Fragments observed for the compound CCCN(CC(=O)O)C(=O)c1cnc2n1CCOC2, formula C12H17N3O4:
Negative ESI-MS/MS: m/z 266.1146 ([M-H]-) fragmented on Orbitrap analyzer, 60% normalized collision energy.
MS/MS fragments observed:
Mass	40.0188	41.0028	41.9981	43.0184	50.0031	65.0140	65.9980	66.0344	67.0296	80.0375	81.0453	91.0296	93.0453	95.0246	95.0610	119.0246	123.0559	124.0511	165.1027	166.0979
RA	179	369	93	365	488	610	89	861	567	152	112	225	424	153	156	999	495	463	151	951
